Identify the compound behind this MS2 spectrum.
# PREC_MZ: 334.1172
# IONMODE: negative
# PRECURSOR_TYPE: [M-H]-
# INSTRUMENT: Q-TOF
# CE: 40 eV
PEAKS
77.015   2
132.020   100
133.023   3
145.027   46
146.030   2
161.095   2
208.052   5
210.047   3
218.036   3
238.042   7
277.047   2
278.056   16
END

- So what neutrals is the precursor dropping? C4H8 (butene) to 278.056
- Molecular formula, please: C17H16F3N3O
- Count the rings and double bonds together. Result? 10
- Structural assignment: CC(C)(C)n1cc(C#N)cc1NC(=O)c1ccccc1C(F)(F)F
